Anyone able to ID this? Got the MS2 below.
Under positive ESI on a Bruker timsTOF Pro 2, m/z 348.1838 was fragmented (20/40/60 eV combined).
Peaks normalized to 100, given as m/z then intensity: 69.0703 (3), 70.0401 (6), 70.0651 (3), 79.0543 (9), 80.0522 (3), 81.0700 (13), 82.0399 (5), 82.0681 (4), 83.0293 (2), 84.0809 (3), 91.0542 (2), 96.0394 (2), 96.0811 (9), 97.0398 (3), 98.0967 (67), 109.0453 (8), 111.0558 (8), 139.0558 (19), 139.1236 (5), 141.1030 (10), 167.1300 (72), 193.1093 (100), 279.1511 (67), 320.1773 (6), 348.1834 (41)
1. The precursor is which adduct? [M+H]+
2. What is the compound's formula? C17H22FN5O2
3. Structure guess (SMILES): COc1cc(F)cc(CNC(=O)N2CCCC(Cn3ccnn3)C2)c1
